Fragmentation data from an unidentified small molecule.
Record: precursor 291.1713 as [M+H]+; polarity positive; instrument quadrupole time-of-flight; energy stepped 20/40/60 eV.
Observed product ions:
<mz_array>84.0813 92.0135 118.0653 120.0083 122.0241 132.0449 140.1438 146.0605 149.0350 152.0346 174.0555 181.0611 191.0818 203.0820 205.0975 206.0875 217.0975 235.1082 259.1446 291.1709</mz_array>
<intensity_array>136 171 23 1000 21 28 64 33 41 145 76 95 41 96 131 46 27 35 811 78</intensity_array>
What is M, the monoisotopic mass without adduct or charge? 290.1630. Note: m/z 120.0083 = C6H2NO2+. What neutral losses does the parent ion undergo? CH4O (methanol) to 259.1446. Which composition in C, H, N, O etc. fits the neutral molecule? C16H22N2O3. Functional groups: ester, amide, methoxy. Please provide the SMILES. COC(=O)c1ccc(C(=O)N(CCC2CC2)CC2CC2)[nH]1.
